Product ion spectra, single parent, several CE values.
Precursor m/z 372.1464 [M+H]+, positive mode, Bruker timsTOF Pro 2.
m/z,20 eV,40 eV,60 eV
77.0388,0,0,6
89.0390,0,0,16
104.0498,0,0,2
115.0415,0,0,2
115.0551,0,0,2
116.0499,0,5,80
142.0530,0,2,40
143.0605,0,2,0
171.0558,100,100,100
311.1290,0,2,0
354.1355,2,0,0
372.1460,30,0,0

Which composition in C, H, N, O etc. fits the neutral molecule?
C21H17N5O2
Compound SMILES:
Cc1cc(Oc2ncccn2)ccc1NC(=O)c1ccn(-c2ccccc2)n1
